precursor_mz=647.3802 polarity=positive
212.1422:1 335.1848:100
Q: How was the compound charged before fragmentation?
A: [2M+Na]+
Q: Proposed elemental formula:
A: C18H24N4O
Q: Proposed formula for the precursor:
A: C36H48N8NaO2+
Q: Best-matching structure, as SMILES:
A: Cn1cc(NC(=O)N2CCCCC2CCc2ccccc2)cn1
Q: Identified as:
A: N-(1-methyl-1H-pyrazol-4-yl)-2-(2-phenylethyl)piperidine-1-carboxamide
Q: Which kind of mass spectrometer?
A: Bruker timsTOF Pro 2
Q: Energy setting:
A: stepped 20/40/60 eV
Q: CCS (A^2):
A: 247.4
